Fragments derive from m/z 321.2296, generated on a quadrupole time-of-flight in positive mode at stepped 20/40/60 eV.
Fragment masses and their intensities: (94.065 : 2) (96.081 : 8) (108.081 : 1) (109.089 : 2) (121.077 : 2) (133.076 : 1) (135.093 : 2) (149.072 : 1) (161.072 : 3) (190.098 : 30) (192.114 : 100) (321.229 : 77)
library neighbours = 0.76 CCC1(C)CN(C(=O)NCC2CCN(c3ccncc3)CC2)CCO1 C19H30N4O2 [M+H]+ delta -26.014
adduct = [M+H]+
candidate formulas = C10H28N10S (+1.3 ppm), C15H33N2O3P (-1.7 ppm), C17H28N4O2 (+3.4 ppm), C17H36OS2 (+4.9 ppm), C16H32O6 (+7.6 ppm); 12 CHNOPSFCl formulas within 10 ppm
formula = C17H28N4O2
fragments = 192.114 C10H14N3O+; 190.098 C10H12N3O+; 161.072 C9H9N2O+; 96.081 C6H10N+
smiles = CC1OC(C)CC1CNC(=O)c1c[nH]c(C2CCN(C)CC2)n1
